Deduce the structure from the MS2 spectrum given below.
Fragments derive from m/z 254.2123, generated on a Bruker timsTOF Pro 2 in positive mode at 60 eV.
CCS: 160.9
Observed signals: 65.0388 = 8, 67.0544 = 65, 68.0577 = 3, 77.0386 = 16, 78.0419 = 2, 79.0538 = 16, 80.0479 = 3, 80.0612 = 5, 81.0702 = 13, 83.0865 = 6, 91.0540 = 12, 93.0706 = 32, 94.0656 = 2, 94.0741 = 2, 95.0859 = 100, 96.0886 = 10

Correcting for [M+H]+, the parent compound comes out at 254.2123 - 1.0073 = 253.2050 Da.
Candidates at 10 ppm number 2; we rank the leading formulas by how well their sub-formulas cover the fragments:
C15H27NO2 +3.3 ppm, 85%
C8H24FN7O +9.4 ppm, 13%
Most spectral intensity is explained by C15H27NO2; it sits at +3.3 ppm with RDBE 3.
The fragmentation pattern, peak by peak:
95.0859 C7H11+, loss of C8H17NO2
93.0706 C7H9+, loss of C8H19NO2
91.0540 C7H7+, loss of C8H21NO2
81.0702 C6H9+, loss of C9H19NO2
79.0538 C6H7+, loss of C9H21NO2
77.0386 C6H5+, loss of C9H23NO2
67.0544 C5H7+, loss of C10H21NO2
Cleavage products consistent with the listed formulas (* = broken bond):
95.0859 *C1CCCCCC1*
93.0706 *C1CCCCCC1*
81.0702 *C1CCCCC1
It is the C15H27NO2 compound drawn as COC(=O)C1CCCCCC1NC1CCCCC1.
